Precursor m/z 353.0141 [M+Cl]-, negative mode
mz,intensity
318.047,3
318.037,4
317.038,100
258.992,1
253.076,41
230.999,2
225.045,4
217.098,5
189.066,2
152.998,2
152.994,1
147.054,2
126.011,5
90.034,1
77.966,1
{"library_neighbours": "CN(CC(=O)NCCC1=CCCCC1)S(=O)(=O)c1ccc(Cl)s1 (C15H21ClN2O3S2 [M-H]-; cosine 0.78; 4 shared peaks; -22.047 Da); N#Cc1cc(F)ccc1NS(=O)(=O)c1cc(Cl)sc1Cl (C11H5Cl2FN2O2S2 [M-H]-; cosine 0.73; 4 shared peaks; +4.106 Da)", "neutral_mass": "318.0441", "formula": "C12H15ClN2O4S", "fragments": "318.047 C12H15ClN2O4S-; 317.038 C12H14ClN2O4S-; 126.011 C6H5ClN-", "smiles": "C1CN(C(=O)c2ccc(S(N)(=O)=O)c(Cl)c2)CC1(C)O", "name": "2-chloro-4-(3-hydroxy-3-methylpyrrolidine-1-carbonyl)benzene-1-sulfonamide", "instrument": "Bruker timsTOF Pro 2", "collision_energy": "20/40/60 eV combined", "ccs": "233.1"}
